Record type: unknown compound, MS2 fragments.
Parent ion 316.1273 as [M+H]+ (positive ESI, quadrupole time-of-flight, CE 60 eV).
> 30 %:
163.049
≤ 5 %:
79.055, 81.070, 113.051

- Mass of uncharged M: 315.1195
- Note: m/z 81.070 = C6H9+
- Assign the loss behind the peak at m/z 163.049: C8H11NO2
- Neutral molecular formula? C14H16F3N3O2
- What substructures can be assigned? imide; imidazole; trifluoromethyl
- Compound: 2-{[1-(2,2,2-trifluoroethyl)-1H-imidazol-2-yl]methyl}-2-azaspiro[4.4]nonane-1,3-dione
- Structure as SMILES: O=C1CC2(CCCC2)C(=O)N1Cc1nccn1CC(F)(F)F
